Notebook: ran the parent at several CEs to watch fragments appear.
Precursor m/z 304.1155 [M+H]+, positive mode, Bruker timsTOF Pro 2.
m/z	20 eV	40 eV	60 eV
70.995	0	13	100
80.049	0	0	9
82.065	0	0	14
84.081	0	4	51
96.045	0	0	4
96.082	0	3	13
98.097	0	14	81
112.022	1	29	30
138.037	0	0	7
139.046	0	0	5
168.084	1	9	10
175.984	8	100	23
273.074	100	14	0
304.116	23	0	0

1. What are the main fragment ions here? 273.074 C11H17N2O2S2+; 175.984 C5H6NO2S2+; 112.022 C5H6NS+; 98.097 C6H12N+; 96.082 C6H10N+; 84.081 C5H10N+; 82.065 C5H8N+
2. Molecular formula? C12H21N3O2S2
3. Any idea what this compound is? ({1-[(2,4-dimethyl-1,3-thiazol-5-yl)sulfonyl]piperidin-4-yl}methyl)(methyl)amine
4. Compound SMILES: c1(C)nc(C)c(S(=O)(=O)N2CCC(CNC)CC2)s1
